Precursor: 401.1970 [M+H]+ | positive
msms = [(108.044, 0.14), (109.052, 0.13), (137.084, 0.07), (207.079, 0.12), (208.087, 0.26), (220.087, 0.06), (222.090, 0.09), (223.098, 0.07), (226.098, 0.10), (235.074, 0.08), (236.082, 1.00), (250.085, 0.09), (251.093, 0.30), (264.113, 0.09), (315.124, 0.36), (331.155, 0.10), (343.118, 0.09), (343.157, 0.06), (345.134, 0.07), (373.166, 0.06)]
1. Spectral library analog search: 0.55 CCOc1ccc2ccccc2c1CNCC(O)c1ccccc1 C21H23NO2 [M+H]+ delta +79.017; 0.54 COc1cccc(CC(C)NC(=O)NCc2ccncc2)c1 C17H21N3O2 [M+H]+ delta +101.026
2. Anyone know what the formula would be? C24H24N4O2
3. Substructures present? aniline nitrogen; benzene ring
4. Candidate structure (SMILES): CCOc1ccc(Nc2nc3ccccc3nc2Nc2ccc(OCC)cc2)cc1
5. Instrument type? Orbitrap ID-X
6. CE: NCE 60
